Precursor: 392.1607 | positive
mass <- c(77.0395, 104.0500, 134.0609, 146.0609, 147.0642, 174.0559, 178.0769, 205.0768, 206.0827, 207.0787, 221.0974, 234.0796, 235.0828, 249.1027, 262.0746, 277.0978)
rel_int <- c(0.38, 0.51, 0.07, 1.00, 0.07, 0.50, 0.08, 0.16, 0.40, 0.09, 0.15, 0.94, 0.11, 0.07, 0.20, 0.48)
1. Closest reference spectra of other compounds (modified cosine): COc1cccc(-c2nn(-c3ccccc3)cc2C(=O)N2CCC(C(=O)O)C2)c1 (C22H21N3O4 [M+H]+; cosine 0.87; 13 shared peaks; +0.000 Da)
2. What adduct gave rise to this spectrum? [M+H]+
3. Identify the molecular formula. C22H21N3O4
4. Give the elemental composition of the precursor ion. C22H22N3O4+
5. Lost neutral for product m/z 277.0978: C5H9NO2
6. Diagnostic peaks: 77.0395 = phenyl
7. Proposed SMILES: COc1ccc(-c2nn(-c3ccccc3)cc2C(=O)N2CCC(C(=O)O)C2)cc1
8. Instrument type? Bruker timsTOF Pro 2
9. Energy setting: 60 eV
10. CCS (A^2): 200.9
